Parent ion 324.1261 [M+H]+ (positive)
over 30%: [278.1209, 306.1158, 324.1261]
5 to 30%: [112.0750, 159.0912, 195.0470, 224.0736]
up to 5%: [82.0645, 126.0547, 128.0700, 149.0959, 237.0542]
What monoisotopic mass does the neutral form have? 323.1191. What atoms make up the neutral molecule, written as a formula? C16H21NO4S. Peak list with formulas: 306.1158 C16H20NO3S+; 278.1209 C15H20NO2S+; 224.0736 C11H14NO2S+; 195.0470 C10H11O2S+; 112.0750 C6H10NO+. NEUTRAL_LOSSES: H2O (water) to 306.1158, CH2O2 (formic acid (or H2O + CO)) to 278.1209. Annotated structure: O=C(O)C1CCN(S(=O)(=O)c2ccc3c(c2)CCCC3)CC1. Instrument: Orbitrap ID-X. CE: NCE 20%.
